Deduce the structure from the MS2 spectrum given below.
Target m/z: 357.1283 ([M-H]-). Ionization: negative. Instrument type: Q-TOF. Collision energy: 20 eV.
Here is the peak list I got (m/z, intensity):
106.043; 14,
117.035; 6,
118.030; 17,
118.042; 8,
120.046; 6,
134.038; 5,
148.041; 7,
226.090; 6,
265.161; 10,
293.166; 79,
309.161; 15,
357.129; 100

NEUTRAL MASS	358.1351
PRECURSOR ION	C19H21N2O3S-
FRAGMENTS	120.046 C7H6NO-; 118.030 C7H4NO-; 117.035 C8H5O-
FORMULA	C19H22N2O3S
RDBE	10
SMILES	Cc1ccccc1C(NS(=O)(=O)Cc1noc2ccccc12)C(C)C
NAME	1-(1,2-benzoxazol-3-yl)-N-[2-methyl-1-(2-methylphenyl)propyl]methanesulfonamide
